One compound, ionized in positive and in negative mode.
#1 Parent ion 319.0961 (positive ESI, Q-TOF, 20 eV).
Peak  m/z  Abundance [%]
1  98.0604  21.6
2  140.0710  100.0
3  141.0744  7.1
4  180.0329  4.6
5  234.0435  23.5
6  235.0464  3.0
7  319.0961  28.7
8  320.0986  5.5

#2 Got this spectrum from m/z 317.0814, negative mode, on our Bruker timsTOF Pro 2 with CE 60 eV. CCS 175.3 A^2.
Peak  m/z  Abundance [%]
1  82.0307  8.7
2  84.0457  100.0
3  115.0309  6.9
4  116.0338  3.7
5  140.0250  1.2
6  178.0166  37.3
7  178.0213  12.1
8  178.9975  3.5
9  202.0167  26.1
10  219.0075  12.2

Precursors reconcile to 318.0888 from 319.0961 as [M+H]+; 318.0887 from 317.0814 as [M-H]-.
Q: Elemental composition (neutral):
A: C15H15ClN4O2
Q: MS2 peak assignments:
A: from the [M+H]+ precursor, 234.0435 C11H9ClN3O+, 180.0329 C8H7ClN3+, 140.0710 C7H10NO2+, 98.0604 C5H8NO+
Q: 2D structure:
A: O=C(CCN1CCCC1=O)Nc1ccc2cc(Cl)cnc2n1
